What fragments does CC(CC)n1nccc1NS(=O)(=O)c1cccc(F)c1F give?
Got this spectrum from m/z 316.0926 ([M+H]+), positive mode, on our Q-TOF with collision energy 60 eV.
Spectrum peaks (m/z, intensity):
• 82.040 = 224 <C3H4N3+>
• 83.048 = 999
• 113.020 = 132 <C6H3F2+>
• 127.035 = 38
• 132.992 = 93 <C5H3F2S+>
• 139.023 = 150
• 140.030 = 76
• 147.036 = 38
• 160.987 = 89 <C6H3F2OS+>
• 164.031 = 73
• 166.046 = 32
• 167.042 = 250
Collision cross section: 165.1
